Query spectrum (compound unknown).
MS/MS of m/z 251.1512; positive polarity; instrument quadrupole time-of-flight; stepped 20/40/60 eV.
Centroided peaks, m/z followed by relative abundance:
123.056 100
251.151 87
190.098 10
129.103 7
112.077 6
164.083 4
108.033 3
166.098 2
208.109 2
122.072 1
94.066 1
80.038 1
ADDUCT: [M+H]+
FORMULA: C12H18N4O2
SMILES: CCc1cc(C(=O)N2CCOC3CNCC32)n[nH]1
